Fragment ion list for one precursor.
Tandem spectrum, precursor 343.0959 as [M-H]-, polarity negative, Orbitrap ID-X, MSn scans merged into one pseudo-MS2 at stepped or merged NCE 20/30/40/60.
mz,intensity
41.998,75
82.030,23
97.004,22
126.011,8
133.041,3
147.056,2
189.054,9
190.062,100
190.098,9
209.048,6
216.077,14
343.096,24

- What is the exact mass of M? 344.1040
- Which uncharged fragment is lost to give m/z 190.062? C8H8ClN
- Any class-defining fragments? 41.998 = cyanate
- So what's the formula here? C17H17ClN4O2
- What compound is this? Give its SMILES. O=C(CN1CCN(c2cccc(Cl)c2)C1=O)NCc1cccnc1
